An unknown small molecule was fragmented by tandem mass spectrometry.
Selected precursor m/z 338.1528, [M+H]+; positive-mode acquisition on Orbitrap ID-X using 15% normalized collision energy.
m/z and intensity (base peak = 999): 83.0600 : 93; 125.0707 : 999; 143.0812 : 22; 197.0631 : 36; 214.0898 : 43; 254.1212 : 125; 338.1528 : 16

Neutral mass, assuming [M+H]+: 338.1528 - 1.0073 = 337.1455 Da.
Elemental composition C16H23N3O3S (-1.5 ppm, RDBE 7), picked from 23 formulas within 5 ppm.
Fragments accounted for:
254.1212 C13H20NO2S+, loss of C3H4N2O
214.0898 C10H16NO2S+, loss of C6H8N2O
197.0631 C10H13O2S+, loss of C6H11N3O
125.0707 C6H9N2O+, loss of C10H15NO2S
83.0600 C4H7N2+, loss of C12H17NO3S
Likely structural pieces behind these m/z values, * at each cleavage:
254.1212 *C(C)(C)NS(=O)(=O)c1ccc(C(C)(C)C)cc1
214.0898 *NS(=O)(=O)c1ccc(C(C)(C)C)cc1
197.0631 *S(=O)(=O)c1ccc(C(C)(C)C)cc1
125.0707 *C(C)(C)c1noc(C)n1
The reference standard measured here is 4-tert-butyl-N-[2-(5-methyl-1,2,4-oxadiazol-3-yl)propan-2-yl]benzene-1-sulfonamide, C16H23N3O3S, Cc1nc(C(C)(C)NS(=O)(=O)c2ccc(C(C)(C)C)cc2)no1.
